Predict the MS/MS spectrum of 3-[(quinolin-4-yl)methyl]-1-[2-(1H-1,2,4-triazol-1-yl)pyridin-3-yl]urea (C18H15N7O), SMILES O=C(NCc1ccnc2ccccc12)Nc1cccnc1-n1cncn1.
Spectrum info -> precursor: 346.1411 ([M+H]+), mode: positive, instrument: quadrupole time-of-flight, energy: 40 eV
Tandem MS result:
93.046(15%) "C5H5N2+"; 130.066(20%) "C9H8N+"; 135.067(57%); 143.074(19%) "C10H9N+"; 145.052(15%) "C7H5N4+"; 156.069(13%) "C10H8N2+"; 157.077(67%) "C10H9N2+"; 159.092(9%) "C10H11N2+";
161.047(13%); 162.078(72%) "C7H8N5+"; 185.072(100%) "C11H9N2O+"; 188.058(30%) "C8H6N5O+"
CCS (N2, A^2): 187.2
